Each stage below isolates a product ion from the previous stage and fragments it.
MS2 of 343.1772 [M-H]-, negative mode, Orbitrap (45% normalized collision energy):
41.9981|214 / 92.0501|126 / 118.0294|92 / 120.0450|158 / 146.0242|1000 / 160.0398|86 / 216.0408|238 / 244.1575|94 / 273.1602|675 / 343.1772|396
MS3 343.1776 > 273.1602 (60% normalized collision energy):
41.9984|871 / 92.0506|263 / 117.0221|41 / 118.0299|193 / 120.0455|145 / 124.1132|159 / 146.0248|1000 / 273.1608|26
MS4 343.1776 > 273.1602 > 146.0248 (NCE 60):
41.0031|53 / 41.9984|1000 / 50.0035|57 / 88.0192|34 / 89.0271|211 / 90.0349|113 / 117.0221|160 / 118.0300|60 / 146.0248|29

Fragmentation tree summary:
C18H23N4O3- -(C2H2N2O)-> C16H21N2O2- -(C8H17N)-> C8H4NO2-
- Elemental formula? C18H24N4O3
- Molecular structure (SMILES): CC1CCN(C(=O)Nc2ccc(C3=NNC(=O)CO3)cc2)CC1(C)C
